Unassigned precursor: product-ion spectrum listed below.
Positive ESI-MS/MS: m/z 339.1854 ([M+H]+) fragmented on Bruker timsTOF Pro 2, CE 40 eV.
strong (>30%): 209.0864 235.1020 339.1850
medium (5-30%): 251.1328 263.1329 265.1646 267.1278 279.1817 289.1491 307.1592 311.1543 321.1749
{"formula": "C16H26N4O2S", "smiles": "n1cnc(N2CCSCC2)cc1N1CC(COC)OC(C)(C)C1"}
